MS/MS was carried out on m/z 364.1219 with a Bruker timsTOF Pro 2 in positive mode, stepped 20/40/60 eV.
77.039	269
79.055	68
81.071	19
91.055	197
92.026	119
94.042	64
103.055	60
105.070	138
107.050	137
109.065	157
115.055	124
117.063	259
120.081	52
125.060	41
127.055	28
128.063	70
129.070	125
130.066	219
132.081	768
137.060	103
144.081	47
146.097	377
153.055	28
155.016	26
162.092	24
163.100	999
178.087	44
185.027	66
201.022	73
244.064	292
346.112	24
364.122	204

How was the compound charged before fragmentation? [M+H]+. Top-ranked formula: C18H21NO5S. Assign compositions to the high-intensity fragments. 244.064 C10H14NO4S+; 163.100 C10H13NO+; 146.097 C10H12N+; 132.081 C9H10N+; 77.039 C6H5+. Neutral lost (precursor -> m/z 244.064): C8H8O. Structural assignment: COc1ccc(OC)c(S(=O)(=O)N2CCOC(c3ccccc3)C2)c1. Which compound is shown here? 4-(2,5-dimethoxybenzenesulfonyl)-2-phenylmorpholine.
